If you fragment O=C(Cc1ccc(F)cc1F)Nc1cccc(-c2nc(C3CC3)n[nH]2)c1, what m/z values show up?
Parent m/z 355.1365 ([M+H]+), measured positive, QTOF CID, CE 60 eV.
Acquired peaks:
mz & Abund \\
77.0397 & 0.02 \\
83.0613 & 0.03 \\
92.0507 & 0.10 \\
101.0206 & 0.05 \\
106.0537 & 0.02 \\
106.0662 & 0.03 \\
107.0301 & 0.04 \\
107.0609 & 0.07 \\
117.0459 & 0.02 \\
118.0528 & 0.06 \\
119.0614 & 0.29 \\
127.0361 & 1.00 \\
133.0641 & 0.03 \\
134.0720 & 0.06 \\
171.0924 & 0.03 \\
172.0882 & 0.05 \\
173.0960 & 0.27 \\
199.0981 & 0.08 \\
200.1056 & 0.09 \\
201.1142 & 0.19 \\
Ion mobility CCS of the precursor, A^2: 192.3
